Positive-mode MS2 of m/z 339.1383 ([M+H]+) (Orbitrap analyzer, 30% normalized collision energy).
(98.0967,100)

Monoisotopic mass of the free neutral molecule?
338.1314
Formula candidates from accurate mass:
C15H20FN4O2P (+0.7 ppm), C17H18N6S (-1.0 ppm), C14H16F2N6O2 (+2.2 ppm), C19H18F4O (+4.9 ppm); 33 CHNOPSFCl formulas within 5 ppm
Molecular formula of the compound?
C17H18N6S
Interpreted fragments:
98.0967 C6H12N+
How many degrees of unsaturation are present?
12
Which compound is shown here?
2-[3-(piperidin-1-ylmethyl)[1,2,4]triazolo[3,4-b][1,3,4]thiadiazol-6-yl]-1H-indole
SMILES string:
c1ccc2[nH]c(-c3nn4c(CN5CCCCC5)nnc4s3)cc2c1
